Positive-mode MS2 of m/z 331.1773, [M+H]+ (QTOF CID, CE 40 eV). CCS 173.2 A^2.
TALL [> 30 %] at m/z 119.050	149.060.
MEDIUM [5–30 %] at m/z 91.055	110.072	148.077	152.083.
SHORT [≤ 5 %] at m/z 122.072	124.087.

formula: C17H22N4O3
smiles: COCc1ccccc1C(=O)N(C)CC1OCCC1c1ncn[nH]1
